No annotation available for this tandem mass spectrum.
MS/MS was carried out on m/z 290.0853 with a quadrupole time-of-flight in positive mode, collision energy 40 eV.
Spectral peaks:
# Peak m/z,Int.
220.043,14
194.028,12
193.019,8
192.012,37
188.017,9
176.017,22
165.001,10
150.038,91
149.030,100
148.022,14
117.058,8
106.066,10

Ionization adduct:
[M+H]+
What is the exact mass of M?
289.0773
Peak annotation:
220.043 C11H10NO2S+; 192.012 C9H6NO2S+; 176.017 C9H6NOS+; 150.038 C8H8NS+; 149.030 C8H7NS+
Interpret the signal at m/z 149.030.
C8H7NS+
Candidate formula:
C15H15NO3S
Detected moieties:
ester, amide, benzene ring, thiophene
Proposed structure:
CCOC(=O)c1cc2cc(NC(=O)C3CC3)ccc2s1
